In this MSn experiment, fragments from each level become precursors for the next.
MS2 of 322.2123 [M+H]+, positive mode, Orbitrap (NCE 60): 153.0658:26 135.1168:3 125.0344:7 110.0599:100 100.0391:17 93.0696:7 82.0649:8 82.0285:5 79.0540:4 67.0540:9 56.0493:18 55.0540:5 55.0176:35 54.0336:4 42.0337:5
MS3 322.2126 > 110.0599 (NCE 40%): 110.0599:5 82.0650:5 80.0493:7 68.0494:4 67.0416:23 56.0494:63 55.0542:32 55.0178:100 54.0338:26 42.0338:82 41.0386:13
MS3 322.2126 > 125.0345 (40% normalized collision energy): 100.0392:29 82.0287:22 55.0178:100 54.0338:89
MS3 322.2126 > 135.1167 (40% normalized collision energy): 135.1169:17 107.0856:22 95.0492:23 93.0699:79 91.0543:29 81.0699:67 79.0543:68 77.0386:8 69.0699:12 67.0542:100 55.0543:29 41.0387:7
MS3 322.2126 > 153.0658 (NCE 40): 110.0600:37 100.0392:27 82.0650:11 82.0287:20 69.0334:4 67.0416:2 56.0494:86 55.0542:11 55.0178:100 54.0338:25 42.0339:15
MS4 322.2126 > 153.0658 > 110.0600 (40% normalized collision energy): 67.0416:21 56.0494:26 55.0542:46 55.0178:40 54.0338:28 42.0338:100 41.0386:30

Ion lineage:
C17H28N3O3+ -(C11H20N2O2)-> C6H8NO+
C17H28N3O3+ -(C12H23NO)-> C5H5N2O2+
C17H28N3O3+ -(C7H13N3O3)-> C10H15+
C17H28N3O3+ -(C10H19NO)-> C7H9N2O2+ -(CHNO)-> C6H8NO+
Empirical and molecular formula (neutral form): C17H27N3O3
Structure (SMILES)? CCn1cc(CNC(=O)CCCC2CCCCC2)c(=O)[nH]c1=O
